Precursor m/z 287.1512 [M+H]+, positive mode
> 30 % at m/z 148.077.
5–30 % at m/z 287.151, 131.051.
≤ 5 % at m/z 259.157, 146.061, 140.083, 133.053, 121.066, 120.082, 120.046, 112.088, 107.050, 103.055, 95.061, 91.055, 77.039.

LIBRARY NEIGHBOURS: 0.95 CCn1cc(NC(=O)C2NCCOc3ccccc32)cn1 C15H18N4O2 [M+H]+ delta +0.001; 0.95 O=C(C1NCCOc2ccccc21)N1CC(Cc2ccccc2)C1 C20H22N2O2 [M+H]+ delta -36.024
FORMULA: C15H18N4O2
PRECURSOR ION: C15H19N4O2+
FRAGMENTS: 148.077 C9H10NO+; 131.051 C9H7O+; 103.055 C8H7+; 91.055 C7H7+
DIAGNOSTIC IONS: 91.055 = benzyl/tropylium, 77.039 = phenyl
SMILES: Cc1c(NC(=O)C2NCCOc3ccccc32)cnn1C
INSTRUMENT: Bruker timsTOF Pro 2
COLLISION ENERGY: stepped 20/40/60 eV
CCS: 170.7
